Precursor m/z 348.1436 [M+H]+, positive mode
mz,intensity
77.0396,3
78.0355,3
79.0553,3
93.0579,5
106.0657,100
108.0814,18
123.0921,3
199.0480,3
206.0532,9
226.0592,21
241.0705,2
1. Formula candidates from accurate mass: C17H16F3N5 (+1.6 ppm), C19H22FNO2S (+2.3 ppm), C14H18ClN9 (-3.0 ppm), C9H20F3N7O2S (+3.4 ppm), C10H21F3N5O3P (+8.4 ppm); 67 CHNOPSFCl formulas within 10 ppm
2. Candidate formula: C17H16F3N5
3. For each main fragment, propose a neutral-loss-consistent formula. 226.0592 C10H7F3N3+, 206.0532 C10H6F2N3+, 108.0814 C7H10N+, 106.0657 C7H8N+, 78.0355 C5H4N+
4. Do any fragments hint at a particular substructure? 77.0396 = phenyl
5. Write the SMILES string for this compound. [nH]1cnnc1C(NCc1cccnc1C)c1cccc(C(F)(F)F)c1
6. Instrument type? Bruker timsTOF Pro 2
7. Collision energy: 40 eV
8. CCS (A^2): 171.8
